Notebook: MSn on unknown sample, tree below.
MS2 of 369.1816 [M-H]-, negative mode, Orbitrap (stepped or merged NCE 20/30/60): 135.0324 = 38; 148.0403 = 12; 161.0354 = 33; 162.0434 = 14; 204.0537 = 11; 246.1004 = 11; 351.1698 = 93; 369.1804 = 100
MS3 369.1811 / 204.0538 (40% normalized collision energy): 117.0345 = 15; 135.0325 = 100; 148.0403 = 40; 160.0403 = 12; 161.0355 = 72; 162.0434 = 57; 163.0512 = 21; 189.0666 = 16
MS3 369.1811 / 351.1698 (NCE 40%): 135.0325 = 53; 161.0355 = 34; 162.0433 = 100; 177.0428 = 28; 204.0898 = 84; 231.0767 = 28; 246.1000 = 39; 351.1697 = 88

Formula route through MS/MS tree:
C21H25N2O4-, minus C11H17O gives C10H8N2O3-
C21H25N2O4-, minus H2O gives C21H23N2O3-
{"formula": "C21H26N2O4", "smiles": "Cc1ccccc1CC(C)(C)NCC(O)c1ccc(O)c2c1OCC(=O)N2"}
